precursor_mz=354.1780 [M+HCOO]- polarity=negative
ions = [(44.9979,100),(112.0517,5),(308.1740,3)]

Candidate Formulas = C14H31NO2S2 (+0.6 ppm), C14H23N5O3 (-0.9 ppm), C9H24ClN9O (+1.8 ppm), C13H27NO7 (+3.4 ppm), C14H26ClF2N3 (+4.7 ppm); 7 CHNOPSFCl formulas within 5 ppm
Formula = C14H23N5O3
Fragments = 112.0517 C4H6N3O-
Smiles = COCc1cn(C2CCN(C(=O)NC3CCOCC3)C2)nn1
Instrument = Orbitrap ID-X
Collision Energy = 20% (normalized)
